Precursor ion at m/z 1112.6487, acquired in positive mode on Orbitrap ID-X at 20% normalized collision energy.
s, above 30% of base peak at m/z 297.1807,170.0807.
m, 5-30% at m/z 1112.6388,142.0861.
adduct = [M+H]+
formula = C57H89N7O15
class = Organic acids and derivatives / Peptidomimetics
smiles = O1C(=O)C(Cc2ccc(OC)cc2)N(C)C(=O)C2CCCN2C(=O)C(CC(C)C)NC(=O)C(C)C(=O)C(C(C)C)OC(=O)CC(O)C(C(C)CC)NC(=O)C(NC(=O)C(CC(C)C)N(C)C(=O)C2CCCN2C(=O)C(C)O)C1C
name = Didemnin B
main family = Didemnidae
